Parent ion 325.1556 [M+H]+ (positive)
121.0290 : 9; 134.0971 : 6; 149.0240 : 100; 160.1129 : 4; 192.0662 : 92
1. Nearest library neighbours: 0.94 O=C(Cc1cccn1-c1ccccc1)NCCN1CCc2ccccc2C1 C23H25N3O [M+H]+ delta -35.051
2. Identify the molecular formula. C19H20N2O3
3. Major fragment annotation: 192.0662 C10H10NO3+; 149.0240 C8H5O3+; 121.0290 C7H5O2+
4. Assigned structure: O=C(O)c1ccc(C(=O)NCCN2CCc3ccccc3C2)cc1
5. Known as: 4-{[2-(1,2,3,4-tetrahydroisoquinolin-2-yl)ethyl]carbamoyl}benzoic acid
6. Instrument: Bruker timsTOF Pro 2
7. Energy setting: 40 eV
8. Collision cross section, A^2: 183.6
